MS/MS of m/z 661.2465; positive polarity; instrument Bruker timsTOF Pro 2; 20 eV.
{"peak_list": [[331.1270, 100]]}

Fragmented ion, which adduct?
[2M+H]+
Formula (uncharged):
C15H17F3N2O3
